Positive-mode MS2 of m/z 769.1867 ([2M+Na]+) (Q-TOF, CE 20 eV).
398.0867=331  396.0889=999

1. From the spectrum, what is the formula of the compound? C19H17ClFN3O2
